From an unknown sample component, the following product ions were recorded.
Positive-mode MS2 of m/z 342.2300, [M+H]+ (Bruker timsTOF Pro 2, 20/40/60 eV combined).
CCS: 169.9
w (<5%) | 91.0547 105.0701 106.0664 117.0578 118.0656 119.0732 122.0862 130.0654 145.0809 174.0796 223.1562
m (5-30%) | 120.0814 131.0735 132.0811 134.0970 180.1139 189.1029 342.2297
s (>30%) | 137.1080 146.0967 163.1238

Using [M+H]+, the arithmetic 342.2300 - 1.0073 gives 341.2227 Da for M.
Candidates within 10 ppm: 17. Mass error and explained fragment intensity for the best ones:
C16H28FN5O2 +0.1 ppm, 92%
C17H32N3O2P -1.4 ppm, 92%
C19H27N5O +3.4 ppm, 99%
Final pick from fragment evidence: C19H27N5O, at +3.4 ppm, RDBE 9.
MS2 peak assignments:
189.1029 C11H13N2O+, loss of C8H15N3
163.1238 C10H15N2+, loss of C9H13N3O
146.0967 C10H12N+, loss of C9H16N4O
137.1080 C8H13N2+, loss of C11H15N3O
134.0970 C9H12N+, loss of C10H16N4O
Product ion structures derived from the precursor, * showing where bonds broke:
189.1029 *C(=O)N1CCN(C)c2ccccc2C1
163.1238 *N1CCN(C)c2ccccc2C1
146.0967 *CCN(C)c1ccccc1C*
137.1080 *CCc1c(C)nn(C)c1C
Formula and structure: C19H27N5O; Cc1nn(C)c(C)c1CCNC(=O)N1CCN(C)c2ccccc2C1
